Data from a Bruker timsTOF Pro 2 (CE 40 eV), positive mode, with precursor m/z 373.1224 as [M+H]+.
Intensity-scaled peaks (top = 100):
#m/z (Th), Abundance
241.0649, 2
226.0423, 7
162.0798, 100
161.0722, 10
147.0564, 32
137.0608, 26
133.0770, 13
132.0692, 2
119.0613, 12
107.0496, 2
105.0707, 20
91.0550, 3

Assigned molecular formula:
C19H20N2O4S
Which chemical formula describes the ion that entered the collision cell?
C19H21N2O4S+
Which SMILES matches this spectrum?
c1(Cc2noc(CCc3ccccc3)n2)ccc(S(C)(=O)=O)c(OC)c1
